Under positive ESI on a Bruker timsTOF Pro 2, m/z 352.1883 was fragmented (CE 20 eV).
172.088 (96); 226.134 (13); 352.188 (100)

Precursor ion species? [M+H]+. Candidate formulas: C12H26ClF4N5 (-0.7 ppm), C18H21N7O (+0.8 ppm), C10H25N9O3S (+2.6 ppm), C15H25N7OS (-8.8 ppm); 42 CHNOPSFCl formulas within 10 ppm. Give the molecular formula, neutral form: C18H21N7O. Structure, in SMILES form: Cn1cnc(C(=O)N2Cc3cnn(-c4ccccn4)c3CC(C)(C)C2)n1.
